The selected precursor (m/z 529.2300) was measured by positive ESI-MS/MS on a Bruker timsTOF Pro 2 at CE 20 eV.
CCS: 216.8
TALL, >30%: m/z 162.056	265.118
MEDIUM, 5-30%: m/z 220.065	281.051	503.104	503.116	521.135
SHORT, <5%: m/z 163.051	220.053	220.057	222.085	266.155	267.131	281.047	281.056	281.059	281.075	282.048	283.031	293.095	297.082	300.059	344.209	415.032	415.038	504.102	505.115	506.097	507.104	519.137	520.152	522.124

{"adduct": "[2M+H]+", "formula": "C13H16N2O4", "fragments": "265.118 C13H17N2O4+; 162.056 C9H8NO2+", "smiles": "CCNC(=O)COC(=O)c1cccc(NC(C)=O)c1"}
